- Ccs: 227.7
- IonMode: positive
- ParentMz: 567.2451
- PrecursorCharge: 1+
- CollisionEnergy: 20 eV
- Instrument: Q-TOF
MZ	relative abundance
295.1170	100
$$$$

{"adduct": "[2M+Na]+", "formula": "C14H16N4O2", "precursor_ion": "C28H32N8NaO4+", "fragments": "295.1170 C14H16N4NaO2+", "rdbe": "9"}
